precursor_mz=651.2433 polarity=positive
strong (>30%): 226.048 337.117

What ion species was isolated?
[2M+Na]+
Elemental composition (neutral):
C17H18N2O4
Elucidated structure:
O=C(O)C1CCCCN1C(=O)Cc1coc(-c2ccccc2)n1
Instrument:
Bruker timsTOF Pro 2
Energy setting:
20/40/60 eV combined
CCS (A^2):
235.3
